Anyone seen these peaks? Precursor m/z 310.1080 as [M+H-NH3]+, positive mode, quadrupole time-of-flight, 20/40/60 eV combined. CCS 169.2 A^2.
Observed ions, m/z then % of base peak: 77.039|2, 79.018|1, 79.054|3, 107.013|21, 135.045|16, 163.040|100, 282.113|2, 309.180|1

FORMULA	C18H18N2O4
SMILES	NC(=O)C(Cc1ccccc1)NC(=O)c1ccc2c(c1)OCCO2
